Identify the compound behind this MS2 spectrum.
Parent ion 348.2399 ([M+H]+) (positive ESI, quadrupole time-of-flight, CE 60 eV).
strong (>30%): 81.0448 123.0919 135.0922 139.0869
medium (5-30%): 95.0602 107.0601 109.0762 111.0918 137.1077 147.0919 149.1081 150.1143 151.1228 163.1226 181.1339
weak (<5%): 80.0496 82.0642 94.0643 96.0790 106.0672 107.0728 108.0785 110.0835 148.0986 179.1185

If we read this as [M+H]+, the neutral should be 348.2399 - 1.0073 = 347.2326 Da.
13 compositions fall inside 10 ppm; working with C18H29N5O2 (+1.4 ppm; RDBE 7).
Formulas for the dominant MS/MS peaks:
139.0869 C7H11N2O+, loss of C11H19N3O
135.0922 C8H11N2+, loss of C10H19N3O2
123.0919 C7H11N2+, loss of C11H19N3O2
111.0918 C6H11N2+, loss of C12H19N3O2
81.0448 C4H5N2+, loss of C14H25N3O2
Formula C18H29N5O2 - structure COCCn1cc(CNCC2CCOC2c2c(C)nn(C)c2C)cn1.
